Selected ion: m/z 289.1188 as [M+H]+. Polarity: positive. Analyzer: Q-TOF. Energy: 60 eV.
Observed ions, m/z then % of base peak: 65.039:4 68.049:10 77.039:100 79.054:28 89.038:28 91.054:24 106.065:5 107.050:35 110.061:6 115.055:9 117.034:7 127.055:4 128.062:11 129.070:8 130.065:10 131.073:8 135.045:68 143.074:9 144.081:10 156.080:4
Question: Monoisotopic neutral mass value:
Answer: 288.1110
Question: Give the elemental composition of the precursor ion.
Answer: C15H17N2O4+
Question: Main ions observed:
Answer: 135.045 C8H7O2+; 130.065 C9H8N+; 107.050 C7H7O+; 91.054 C7H7+; 89.038 C7H5+; 79.054 C6H7+; 77.039 C6H5+; 68.049 C4H6N+
Question: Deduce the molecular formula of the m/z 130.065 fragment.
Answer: C9H8N+
Question: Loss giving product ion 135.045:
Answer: C7H10N2O2
Question: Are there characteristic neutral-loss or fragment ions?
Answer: 91.054 = benzyl/tropylium; 77.039 = phenyl
Question: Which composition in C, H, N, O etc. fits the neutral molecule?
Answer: C15H16N2O4
Question: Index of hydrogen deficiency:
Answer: 9
Question: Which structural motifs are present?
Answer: carboxylic acid; amide; benzene ring
Question: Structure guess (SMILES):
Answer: Cc1noc(C)c1CC(=O)NCc1cccc(C(=O)O)c1
